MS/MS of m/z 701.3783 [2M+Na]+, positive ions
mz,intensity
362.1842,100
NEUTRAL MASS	339.1947
FORMULA	C20H25N3O2
PRECURSOR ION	C40H50N6NaO4+
INSTRUMENT	Bruker timsTOF Pro 2
COLLISION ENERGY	40 eV
CCS	267.9
